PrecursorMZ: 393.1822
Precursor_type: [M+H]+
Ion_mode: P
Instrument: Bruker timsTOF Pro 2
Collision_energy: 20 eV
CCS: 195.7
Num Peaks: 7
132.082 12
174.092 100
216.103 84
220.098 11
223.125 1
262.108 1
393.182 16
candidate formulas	C23H30ClFS (+2.2 ppm), C23H24N2O4 (+3.4 ppm), C12H28Cl2F2N8 (-8.4 ppm), C19H33ClO4S (-9.9 ppm); 109 CHNOPSFCl formulas within 10 ppm
formula	C23H24N2O4
precursor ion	C23H25N2O4+
groups	carboxylic acid; amide; benzene ring
smiles	c12ccccc1C(CC(=O)N1CCc3c(cccc3C(=O)O)C1)N(C(C)=O)CC2
